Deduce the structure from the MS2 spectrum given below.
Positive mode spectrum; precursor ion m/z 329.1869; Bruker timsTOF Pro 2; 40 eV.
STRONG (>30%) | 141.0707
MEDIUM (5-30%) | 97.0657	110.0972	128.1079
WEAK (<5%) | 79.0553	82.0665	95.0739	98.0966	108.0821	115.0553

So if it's [M+H]+, the molecule itself is 329.1869 - 1.0073 = 328.1796 Da.
Of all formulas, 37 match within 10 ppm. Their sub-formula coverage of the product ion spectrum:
C10H26FN6O3P +2.5 ppm, 98%
C19H24N2O3 +2.8 ppm, 100%
C9H22F2N8O3 +4.1 ppm, 95%
C14H22F2N6O -8.2 ppm, 100%
Parsimony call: C19H24N2O3 (+2.8 ppm, RDBE 9) beats C14H22F2N6O, which covers the fragments equally but needs more heteroatom kinds.
My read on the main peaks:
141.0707 C11H9+, loss of C8H16N2O3
128.1079 C7H14NO+, loss of C12H11NO2
110.0972 C7H12N+, loss of C12H13NO3
97.0657 C6H9O+, loss of C13H16N2O2
Structural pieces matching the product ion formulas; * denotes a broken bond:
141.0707 *Cc1ccc2ccccc2c1
128.1079 *N(C)CC1(*)CCOCC1
97.0657 *CC1(*)CCOCC1
We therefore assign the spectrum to CN(CC1(O)CCOCC1)C(=O)NCc1ccc2ccccc2c1, a compound of formula C19H24N2O3.
